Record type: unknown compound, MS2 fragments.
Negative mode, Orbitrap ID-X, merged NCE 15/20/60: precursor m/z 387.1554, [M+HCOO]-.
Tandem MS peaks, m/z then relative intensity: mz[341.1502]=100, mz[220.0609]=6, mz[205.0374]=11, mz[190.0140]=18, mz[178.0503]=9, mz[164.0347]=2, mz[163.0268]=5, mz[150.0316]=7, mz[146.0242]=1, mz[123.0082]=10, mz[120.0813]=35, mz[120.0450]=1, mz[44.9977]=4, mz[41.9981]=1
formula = C19H22N2O4
smiles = COc1ccc(C(=O)NCC(=O)Nc2cc(C)cc(C)c2)cc1OC
